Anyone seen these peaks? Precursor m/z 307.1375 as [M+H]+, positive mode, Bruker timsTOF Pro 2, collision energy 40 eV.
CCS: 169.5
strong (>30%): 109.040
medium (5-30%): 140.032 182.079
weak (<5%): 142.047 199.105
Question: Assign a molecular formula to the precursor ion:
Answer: C15H17F2N4O+
Question: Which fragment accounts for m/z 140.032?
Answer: C7H4F2N+
Question: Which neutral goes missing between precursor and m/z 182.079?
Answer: C5H7N3O
Question: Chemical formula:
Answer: C15H16F2N4O
Question: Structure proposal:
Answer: c1cc(F)cc(F)c1N1CCC(NC(=O)c2cn[nH]c2C)C1
